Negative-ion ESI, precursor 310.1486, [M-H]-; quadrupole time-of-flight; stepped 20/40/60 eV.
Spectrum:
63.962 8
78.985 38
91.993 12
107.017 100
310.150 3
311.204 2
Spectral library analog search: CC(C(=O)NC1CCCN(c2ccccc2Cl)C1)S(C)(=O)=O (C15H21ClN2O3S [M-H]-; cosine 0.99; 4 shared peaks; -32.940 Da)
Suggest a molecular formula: C16H25NO3S
Hydrogen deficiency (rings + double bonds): 5
What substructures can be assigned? amide; sulfone; benzene ring
Canonical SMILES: c1cc(C(NC(=O)C(C)S(C)(=O)=O)C(C)C)ccc1CC
Substance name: N-[1-(4-ethylphenyl)-2-methylpropyl]-2-methanesulfonylpropanamide
